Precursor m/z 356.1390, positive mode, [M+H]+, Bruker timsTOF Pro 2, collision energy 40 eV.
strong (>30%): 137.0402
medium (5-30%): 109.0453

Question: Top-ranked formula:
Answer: C17H17F4N3O
Question: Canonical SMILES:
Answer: Cc1cc(F)ccc1C(=O)N1CCCC(c2ncc(C(F)(F)F)[nH]2)C1
